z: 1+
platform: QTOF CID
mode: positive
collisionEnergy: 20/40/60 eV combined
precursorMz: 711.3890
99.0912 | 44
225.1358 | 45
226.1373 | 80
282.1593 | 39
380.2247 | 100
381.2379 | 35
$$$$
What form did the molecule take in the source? [2M+Na]+
From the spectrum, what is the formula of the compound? C19H25FN4O
Major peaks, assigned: 225.1358 C13H18N2Na+, 99.0912 C5H11N2+
Give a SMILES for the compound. Cn1cc(CN2CCCN(C(=O)CCc3ccc(F)cc3)CC2)cn1
